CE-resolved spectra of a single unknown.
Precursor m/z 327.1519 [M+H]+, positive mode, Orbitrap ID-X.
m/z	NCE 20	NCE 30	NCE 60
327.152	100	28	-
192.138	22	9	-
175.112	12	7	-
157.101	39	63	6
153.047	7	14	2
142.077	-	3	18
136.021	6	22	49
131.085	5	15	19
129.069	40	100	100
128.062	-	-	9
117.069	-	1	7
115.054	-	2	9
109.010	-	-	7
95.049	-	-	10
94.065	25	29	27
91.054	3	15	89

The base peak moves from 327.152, C19H23N2OS+, at the lowest energy to 129.069, C10H9+, at the highest.
{"fragments": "192.138 C12H18NO+, 175.112 C12H15O+, 157.101 C12H13+, 153.047 C7H9N2S+, 142.077 C11H10+, 136.021 C7H6NS+, 131.085 C10H11+, 129.069 C10H9+", "formula": "C19H22N2OS", "smiles": "S=C(NCC1(c2ccccc2)CCOCC1)Nc1ccccc1"}
